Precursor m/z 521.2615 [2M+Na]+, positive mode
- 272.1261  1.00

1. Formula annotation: C14H19NO3
2. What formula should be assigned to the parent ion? C28H38N2NaO6+
3. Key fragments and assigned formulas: 272.1261 C14H19NNaO3+
4. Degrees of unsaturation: 6
5. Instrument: Bruker timsTOF Pro 2
6. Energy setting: 40 eV
7. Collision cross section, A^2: 233.2
